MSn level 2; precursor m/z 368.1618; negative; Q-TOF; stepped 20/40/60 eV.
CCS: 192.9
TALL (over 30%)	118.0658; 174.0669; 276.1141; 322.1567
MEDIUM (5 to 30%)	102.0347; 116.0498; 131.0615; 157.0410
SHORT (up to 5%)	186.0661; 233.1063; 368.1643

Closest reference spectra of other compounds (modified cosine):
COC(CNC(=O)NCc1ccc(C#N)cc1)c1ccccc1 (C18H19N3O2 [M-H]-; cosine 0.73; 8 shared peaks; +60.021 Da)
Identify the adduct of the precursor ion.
[M+HCOO]-
Candidate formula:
C19H21N3O2
Proposed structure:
CCOC(CNC(=O)NCc1cccc(C#N)c1)c1ccccc1
